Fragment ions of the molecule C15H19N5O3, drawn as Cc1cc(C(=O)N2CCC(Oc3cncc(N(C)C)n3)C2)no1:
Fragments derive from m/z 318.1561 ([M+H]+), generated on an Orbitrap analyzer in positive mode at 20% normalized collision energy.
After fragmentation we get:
m/z (Th)     rel. int.    Annotation
======================================
96.044       6            C5H6NO+
128.034      7
137.071      2            C7H9N2O+
140.082      100          C6H10N3O+
179.081      87           C9H11N2O2+
318.156      75           C15H20N5O3+
